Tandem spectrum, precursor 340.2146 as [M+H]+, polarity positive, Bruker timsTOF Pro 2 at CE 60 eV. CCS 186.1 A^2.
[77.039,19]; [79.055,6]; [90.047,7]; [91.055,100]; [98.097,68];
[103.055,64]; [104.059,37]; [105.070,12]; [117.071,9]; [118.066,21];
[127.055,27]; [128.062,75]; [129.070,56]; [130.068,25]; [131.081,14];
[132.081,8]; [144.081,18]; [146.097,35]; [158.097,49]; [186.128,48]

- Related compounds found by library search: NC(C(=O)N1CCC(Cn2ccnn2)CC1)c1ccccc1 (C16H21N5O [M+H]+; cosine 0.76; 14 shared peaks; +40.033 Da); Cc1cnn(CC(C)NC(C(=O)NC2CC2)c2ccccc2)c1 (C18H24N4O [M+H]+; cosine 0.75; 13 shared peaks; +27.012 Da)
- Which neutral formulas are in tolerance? C19H25N5O (+4.2 ppm), C15H30FNO6 (+4.7 ppm), C14H25F4N5 (+8.0 ppm); 21 CHNOPSFCl formulas within 10 ppm
- Elemental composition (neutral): C19H25N5O
- Main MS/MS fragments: 186.128 C13H16N+; 158.097 C11H12N+; 146.097 C10H12N+; 129.070 C10H9+; 128.062 C10H8+; 103.055 C8H7+; 98.097 C6H12N+; 91.055 C7H7+
- SMILES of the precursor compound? O=C(NC1CC1)C(c1ccccc1)N1CCC(Cn2ccnn2)CC1
